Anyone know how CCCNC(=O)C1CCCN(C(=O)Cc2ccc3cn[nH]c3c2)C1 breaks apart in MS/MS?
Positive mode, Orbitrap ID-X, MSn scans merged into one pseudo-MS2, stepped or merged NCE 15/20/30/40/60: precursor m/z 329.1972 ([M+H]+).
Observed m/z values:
-----
• 329.197(63) (C18H25N4O2+)
• 270.124(26) (C15H16N3O2+)
• 171.149(100) (C9H19N2O+)
• 159.055(26) (C9H7N2O+)
• 153.139(23) (C9H17N2+)
• 131.060(88) (C8H7N2+)
• 112.076(44) (C6H10NO+)
• 84.081(84) (C5H10N+)
-----
